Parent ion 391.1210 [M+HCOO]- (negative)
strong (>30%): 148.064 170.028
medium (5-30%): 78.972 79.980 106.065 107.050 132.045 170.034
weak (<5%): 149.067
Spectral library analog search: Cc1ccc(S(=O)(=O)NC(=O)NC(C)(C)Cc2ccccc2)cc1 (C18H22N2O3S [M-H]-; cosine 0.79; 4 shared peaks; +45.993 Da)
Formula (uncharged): C15H18N6O2S
Annotated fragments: 170.028 C7H8NO2S-, 148.064 C6H6N5-, 79.980 H2NO2S-, 78.972 HNO2S-
Single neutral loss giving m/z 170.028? C9H11N5O2
Inferred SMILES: N(CCNc1ccc2nc(C)nn2n1)S(=O)(=O)c1ccc(C)cc1
MS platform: Bruker timsTOF Pro 2
Collision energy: 60 eV
CCS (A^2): 179.9
